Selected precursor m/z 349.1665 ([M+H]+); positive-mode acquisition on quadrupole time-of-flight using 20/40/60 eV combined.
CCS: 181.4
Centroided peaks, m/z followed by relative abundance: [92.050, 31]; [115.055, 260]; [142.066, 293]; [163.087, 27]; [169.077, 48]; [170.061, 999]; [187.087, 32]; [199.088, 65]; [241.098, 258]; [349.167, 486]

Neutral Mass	348.1586
Precursor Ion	C20H21N4O2+
Fragments	241.098 C14H13N2O2+; 199.088 C12H11N2O+; 187.087 C11H11N2O+; 170.061 C11H8NO+; 169.077 C11H9N2+; 142.066 C10H8N+; 92.050 C6H6N+
Formula	C20H20N4O2
Rdbe	13
Groups	amide; benzene ring; pyridine
Smiles	Cc1ccc2cccc(C(=O)NCCC(=O)NCc3cccnc3)c2n1
